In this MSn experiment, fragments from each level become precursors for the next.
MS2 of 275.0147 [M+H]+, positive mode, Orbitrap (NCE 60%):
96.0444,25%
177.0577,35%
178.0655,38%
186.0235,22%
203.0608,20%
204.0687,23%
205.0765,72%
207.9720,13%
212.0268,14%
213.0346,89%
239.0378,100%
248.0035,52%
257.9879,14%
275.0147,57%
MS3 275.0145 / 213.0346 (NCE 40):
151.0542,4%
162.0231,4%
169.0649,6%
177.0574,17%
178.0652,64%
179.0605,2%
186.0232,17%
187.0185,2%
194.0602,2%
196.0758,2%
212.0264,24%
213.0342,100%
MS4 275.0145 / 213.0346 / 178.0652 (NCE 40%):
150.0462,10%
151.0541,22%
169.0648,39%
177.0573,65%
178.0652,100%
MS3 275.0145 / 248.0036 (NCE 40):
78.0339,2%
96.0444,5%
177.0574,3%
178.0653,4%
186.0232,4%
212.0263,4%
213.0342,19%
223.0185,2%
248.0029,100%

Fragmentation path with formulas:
C14H9Cl2N2+, minus CHClN gives C13H8ClN+, minus Cl gives C13H8N+
C14H9Cl2N2+, minus CHN gives C13H8Cl2N+
Question: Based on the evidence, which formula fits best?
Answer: C14H8Cl2N2
Question: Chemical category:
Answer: Halobenzenes
Question: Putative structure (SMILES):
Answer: N#CC(=Cc1cc(Cl)cc(Cl)c1)c1cccnc1
